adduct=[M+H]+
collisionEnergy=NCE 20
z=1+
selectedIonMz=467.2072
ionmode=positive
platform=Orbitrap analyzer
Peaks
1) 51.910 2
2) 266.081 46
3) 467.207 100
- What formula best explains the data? C28H26N4O3
- SMILES: c12cccnc1[nH]cc2C1CCN(C(=O)c2cccc(NC(=O)C3Cc4ccccc4O3)c2)CC1
